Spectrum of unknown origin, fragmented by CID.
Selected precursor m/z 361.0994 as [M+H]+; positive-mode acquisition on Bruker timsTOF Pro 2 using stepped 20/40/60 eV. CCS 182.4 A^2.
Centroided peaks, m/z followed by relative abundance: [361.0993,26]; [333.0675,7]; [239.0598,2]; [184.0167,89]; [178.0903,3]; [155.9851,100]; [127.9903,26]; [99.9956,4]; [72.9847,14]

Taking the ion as [M+H]+, the neutral mass is 361.0994 - 1.0073 = 360.0921 Da.
123 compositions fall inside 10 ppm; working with C15H21ClN2O4S (+3.0 ppm; RDBE 6).
Assign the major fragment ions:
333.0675 C13H18ClN2O4S+, loss of ethylene (C2H4)
184.0167 C8H7ClNO2+, loss of C7H15NO2S
155.9851 C6H3ClNO2+, loss of C9H19NO2S
127.9903 C5H3ClNO+, loss of C10H19NO3S
99.9956 C4H3ClN+, loss of C11H19NO4S
Assign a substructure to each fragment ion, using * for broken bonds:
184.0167 *C(=O)c1cnc(OCC)c(Cl)c1
155.9851 *Oc1ncc(C(*)=O)cc1Cl
127.9903 *Oc1ncc(*)cc1Cl
Taken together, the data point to CCOc1ncc(C(=O)N2CCC(S(=O)(=O)CC)CC2)cc1Cl (C15H21ClN2O4S).
